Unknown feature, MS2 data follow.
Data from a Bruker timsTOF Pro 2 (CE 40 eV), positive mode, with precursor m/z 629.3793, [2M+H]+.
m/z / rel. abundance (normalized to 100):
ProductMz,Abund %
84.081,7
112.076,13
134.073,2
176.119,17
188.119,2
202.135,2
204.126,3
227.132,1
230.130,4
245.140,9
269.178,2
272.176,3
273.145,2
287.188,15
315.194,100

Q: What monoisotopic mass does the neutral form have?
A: 314.1855
Q: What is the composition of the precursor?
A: C32H45N12O2+
Q: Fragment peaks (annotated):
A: 315.194 C16H23N6O+; 204.126 C10H14N5+; 112.076 C6H10NO+; 84.081 C5H10N+
Q: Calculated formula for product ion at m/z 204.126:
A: C10H14N5+
Q: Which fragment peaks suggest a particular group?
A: 84.081 = tetrahydropyridinium (piperidine type)
Q: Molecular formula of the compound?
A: C16H22N6O
Q: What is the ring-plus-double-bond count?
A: 9
Q: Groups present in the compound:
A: amide, secondary amine, benzene ring, piperidine
Q: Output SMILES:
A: CC(C)n1nnnc1-c1cccc(NC(=O)C2CCCNC2)c1
